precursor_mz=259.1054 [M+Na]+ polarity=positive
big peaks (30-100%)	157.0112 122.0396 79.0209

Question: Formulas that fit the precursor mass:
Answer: C12H16N2O3 (+0.4 ppm), C7H17ClN6O (+4.0 ppm), C6H17N6O2P (+4.7 ppm); 5 CHNOPSFCl formulas within 5 ppm
Question: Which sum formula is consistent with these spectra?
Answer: C12H16N2O3
Question: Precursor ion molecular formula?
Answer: C12H16N2NaO3+
Question: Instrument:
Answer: Orbitrap ID-X
Question: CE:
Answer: 60% (normalized)
